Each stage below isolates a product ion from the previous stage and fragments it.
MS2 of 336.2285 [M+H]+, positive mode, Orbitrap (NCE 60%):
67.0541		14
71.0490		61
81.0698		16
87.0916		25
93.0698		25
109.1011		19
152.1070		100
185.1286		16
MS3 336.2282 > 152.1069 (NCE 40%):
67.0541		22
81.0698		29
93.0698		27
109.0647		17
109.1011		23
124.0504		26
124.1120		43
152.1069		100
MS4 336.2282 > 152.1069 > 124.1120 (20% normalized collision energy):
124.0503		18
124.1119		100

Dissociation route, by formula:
C18H30N3O3+ -(C9H16N2O2)-> C9H14NO+ -(CO)-> C8H14N+
1. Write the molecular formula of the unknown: C18H29N3O3
2. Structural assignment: C1CCOC1C(=O)N1CCN(C(=O)CC2CC3CCC(C2)N3)CC1
